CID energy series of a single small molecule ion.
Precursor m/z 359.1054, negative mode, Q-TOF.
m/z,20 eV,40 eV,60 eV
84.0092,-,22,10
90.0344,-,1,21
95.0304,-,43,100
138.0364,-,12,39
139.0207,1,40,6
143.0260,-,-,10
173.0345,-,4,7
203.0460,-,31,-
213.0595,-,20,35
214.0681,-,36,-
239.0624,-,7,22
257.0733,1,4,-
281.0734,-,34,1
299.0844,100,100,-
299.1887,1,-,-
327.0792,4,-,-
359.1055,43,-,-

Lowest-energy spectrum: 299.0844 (C16H12FN2O3-) on top. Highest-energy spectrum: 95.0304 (C6H4F-) on top.
By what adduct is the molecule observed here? [M-H]-. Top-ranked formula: C18H17FN2O5. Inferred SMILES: c1ccc(NC(=O)c2ccc(F)cc2)cc1C(=O)NCC(O)C(=O)OC.
